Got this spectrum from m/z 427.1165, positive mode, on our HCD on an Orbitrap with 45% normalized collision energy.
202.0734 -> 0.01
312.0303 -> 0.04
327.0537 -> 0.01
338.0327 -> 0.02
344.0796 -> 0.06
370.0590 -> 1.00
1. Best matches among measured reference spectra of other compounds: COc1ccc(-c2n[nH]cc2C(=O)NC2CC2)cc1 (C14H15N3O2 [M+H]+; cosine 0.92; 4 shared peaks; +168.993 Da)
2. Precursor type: [M+H]+
3. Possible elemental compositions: C21H19ClN4O4 (-0.6 ppm), C10H24ClFN6O7S (-1.8 ppm), C15H20ClN8O3P (+1.8 ppm), C14H25ClF2O10 (-2.8 ppm); 135 CHNOPSFCl formulas within 5 ppm
4. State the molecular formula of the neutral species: C21H19ClN4O4
5. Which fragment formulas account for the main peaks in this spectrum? 370.0590 C18H13ClN3O4+; 344.0796 C17H15ClN3O3+
6. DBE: 14
7. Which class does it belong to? Quinoline carboxamides
8. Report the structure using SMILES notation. c1(Oc2ccc(NC(=O)NC3CC3)c(Cl)c2)ccnc2cc(OC)c(C(N)=O)cc12
9. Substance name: Lenvatinib
